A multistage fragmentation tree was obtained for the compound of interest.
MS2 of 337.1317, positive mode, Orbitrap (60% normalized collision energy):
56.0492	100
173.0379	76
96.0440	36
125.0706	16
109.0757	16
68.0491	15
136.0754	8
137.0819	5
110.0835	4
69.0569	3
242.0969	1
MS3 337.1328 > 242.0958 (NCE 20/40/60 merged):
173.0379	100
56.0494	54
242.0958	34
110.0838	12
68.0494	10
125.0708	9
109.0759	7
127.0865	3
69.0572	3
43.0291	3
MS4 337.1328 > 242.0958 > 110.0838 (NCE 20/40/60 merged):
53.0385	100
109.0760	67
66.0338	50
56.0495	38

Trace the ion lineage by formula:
C15H21N4O3S+ -(C5H5NO)-> C10H16N3O2S+ -(C4H6NO2S)-> C6H10N2+
Which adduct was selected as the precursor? [M+H]+. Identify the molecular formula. C15H20N4O3S. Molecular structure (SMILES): Cc1nn(C)c(C)c1S(=O)(=O)N1CCC(Oc2ccccn2)C1.
